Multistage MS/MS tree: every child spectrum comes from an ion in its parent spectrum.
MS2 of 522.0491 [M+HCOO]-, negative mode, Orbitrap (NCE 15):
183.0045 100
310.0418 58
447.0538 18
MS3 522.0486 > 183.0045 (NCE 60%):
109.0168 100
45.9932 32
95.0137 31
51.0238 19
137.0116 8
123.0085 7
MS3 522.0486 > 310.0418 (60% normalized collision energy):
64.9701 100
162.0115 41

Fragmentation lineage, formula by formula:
C20H17ClN5O8S- -(C7H4N2O6)-> C13H13ClN3O2S-
{"formula": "C19H16ClN5O6S", "smiles": "O=[N+]([O-])c1ccc(S(=O)(=O)N2CCN(c3ccnc4cc(Cl)ccc34)CC2)c([N+](=O)[O-])c1", "name": "VR23"}
